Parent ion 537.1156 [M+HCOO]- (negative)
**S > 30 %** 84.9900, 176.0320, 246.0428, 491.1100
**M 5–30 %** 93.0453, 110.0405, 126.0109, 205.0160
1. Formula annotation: C23H20ClF3N4O3
2. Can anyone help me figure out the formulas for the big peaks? 491.1100 C23H19ClF3N4O3-, 246.0428 C12H9ClN3O-, 84.9900 CF3O-
3. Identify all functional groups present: amide; benzene ring; piperidine; trifluoromethyl; aryl chloride
4. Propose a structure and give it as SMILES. O=C(Nc1ccc(OC(F)(F)F)cc1)C1CCCN(c2ccc(=O)n(-c3cccc(Cl)c3)n2)C1
5. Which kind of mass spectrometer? Orbitrap ID-X
6. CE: merged NCE 15/20/60
